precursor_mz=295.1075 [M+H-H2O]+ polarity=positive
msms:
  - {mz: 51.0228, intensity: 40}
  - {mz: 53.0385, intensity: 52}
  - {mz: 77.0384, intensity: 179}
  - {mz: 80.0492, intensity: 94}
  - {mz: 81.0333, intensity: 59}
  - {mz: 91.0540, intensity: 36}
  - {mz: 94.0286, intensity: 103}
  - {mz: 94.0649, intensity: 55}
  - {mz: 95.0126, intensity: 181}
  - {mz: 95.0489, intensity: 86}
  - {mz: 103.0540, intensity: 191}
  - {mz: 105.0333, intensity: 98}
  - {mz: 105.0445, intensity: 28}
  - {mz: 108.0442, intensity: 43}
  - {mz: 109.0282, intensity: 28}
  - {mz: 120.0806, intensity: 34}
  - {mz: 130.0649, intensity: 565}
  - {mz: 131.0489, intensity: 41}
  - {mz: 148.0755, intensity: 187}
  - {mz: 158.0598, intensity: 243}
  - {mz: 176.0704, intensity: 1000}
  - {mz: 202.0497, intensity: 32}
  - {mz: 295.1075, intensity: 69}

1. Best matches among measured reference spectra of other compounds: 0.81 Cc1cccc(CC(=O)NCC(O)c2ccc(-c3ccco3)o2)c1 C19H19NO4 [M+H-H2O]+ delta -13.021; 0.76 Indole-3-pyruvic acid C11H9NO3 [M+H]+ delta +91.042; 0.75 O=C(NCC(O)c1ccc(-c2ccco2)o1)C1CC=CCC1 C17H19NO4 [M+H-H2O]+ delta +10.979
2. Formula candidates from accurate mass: C9H17F5N2O4 (-0.2 ppm), C17H16N2O4 (-0.7 ppm), C14H20ClF3O2 (+1.3 ppm), C9H20N4O6S (+1.4 ppm), C10H16N8O2S (-2.9 ppm); 27 CHNOPSFCl formulas within 5 ppm
3. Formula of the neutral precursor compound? C17H16N2O4
4. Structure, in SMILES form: O=C(NCC(O)c1ccc(-c2ccco2)o1)Nc1ccccc1
5. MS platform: Orbitrap ID-X, MSn scans merged into one pseudo-MS2
6. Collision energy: stepped or merged NCE 15/20/40/60
